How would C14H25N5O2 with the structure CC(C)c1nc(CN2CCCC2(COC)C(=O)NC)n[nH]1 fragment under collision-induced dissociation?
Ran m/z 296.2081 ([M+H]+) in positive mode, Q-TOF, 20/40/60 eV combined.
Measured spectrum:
tall [over 30%]: 98.0604 [C5H8NO+], 237.1714 [C12H21N4O+]
medium [5 to 30%]: 70.0653 [C4H8N+], 113.0840, 124.0875 [C6H10N3+], 164.1191 [C9H14N3+], 205.1453 [C11H17N4+], 207.1606 [C11H19N4+], 233.1399 [C12H17N4O+], 264.1818 [C13H22N5O+], 296.2083 [C14H26N5O2+]
short [up to 5%]: 82.0650 [C5H8N+], 94.0654 [C6H8N+], 112.0874 [C5H10N3+]
